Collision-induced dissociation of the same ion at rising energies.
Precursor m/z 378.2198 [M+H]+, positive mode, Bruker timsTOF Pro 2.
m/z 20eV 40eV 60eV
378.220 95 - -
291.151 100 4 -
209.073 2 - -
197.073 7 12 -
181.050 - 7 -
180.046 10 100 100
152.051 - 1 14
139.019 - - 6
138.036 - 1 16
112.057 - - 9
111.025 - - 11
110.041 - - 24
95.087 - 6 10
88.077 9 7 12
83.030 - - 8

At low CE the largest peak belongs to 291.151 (C16H20FN2O2+); by high CE, 180.046 (C9H7FNO2+) is largest.
fragments: 291.151 C16H20FN2O2+, 197.073 C9H10FN2O2+, 180.046 C9H7FNO2+, 152.051 C8H7FNO+, 138.036 C7H5FNO+, 110.041 C6H5FN+, 95.087 C7H11+, 88.077 C4H10NO+
formula: C20H28FN3O3
smiles: CC(=O)Nc1ccc(F)c(C(=O)NCC2(N3CCOCC3)CCCCC2)c1
name: 5-acetamido-2-fluoro-N-{[1-(morpholin-4-yl)cyclohexyl]methyl}benzamide
